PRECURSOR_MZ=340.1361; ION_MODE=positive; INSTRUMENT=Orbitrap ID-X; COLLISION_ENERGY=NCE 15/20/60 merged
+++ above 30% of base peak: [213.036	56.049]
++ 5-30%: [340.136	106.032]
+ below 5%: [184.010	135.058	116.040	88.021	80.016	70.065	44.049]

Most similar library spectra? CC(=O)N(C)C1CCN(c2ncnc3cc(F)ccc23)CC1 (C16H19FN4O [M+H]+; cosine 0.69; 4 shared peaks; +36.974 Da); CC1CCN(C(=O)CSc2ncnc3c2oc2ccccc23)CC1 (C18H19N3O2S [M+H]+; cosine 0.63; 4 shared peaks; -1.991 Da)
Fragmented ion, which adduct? [M+H]+
Neutral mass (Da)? 339.1286
Deduce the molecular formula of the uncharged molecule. C12H25N3O4S2
Give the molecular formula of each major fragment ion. 213.036 C5H13N2O3S2+; 184.010 C4H10NO3S2+; 135.058 C4H11N2OS+; 106.032 C3H8NOS+; 56.049 C3H6N+
Total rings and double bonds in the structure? 2
Output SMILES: CCC(C)(C)CNC(=O)N1CCS(=O)(=NS(C)(=O)=O)CC1
